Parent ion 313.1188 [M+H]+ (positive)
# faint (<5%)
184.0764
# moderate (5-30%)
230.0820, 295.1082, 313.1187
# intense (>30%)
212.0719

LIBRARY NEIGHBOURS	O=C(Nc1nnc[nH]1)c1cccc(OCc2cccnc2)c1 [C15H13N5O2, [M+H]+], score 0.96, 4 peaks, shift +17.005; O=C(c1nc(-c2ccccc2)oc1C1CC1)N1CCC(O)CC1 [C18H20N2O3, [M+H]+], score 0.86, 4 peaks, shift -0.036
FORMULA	C17H16N2O4
NEUTRAL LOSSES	H2O (water) to 295.1082
SMILES	O=C(NC1(C(=O)O)CC1)c1cccc(OCc2cccnc2)c1
NAME	1-{3-[(pyridin-3-yl)methoxy]benzamido}cyclopropane-1-carboxylic acid
INSTRUMENT	Bruker timsTOF Pro 2
COLLISION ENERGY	20 eV
CCS	165.3
